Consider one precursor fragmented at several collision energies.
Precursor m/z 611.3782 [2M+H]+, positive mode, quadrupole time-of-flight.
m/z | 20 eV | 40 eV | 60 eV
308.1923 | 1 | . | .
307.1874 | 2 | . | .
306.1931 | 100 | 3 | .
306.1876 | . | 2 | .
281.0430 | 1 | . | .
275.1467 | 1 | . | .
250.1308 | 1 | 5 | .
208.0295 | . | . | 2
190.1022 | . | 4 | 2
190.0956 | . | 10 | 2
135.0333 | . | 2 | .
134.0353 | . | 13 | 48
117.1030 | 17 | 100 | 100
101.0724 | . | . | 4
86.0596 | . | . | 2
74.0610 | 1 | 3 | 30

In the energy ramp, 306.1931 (C15H24N5O2+) starts as the base peak and 117.1030 (C5H13N2O+) ends as it.
{"formula": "C15H23N5O2", "smiles": "CNC(=O)CCN(C)C(=O)Nc1cc(C#N)cn1C(C)(C)C"}
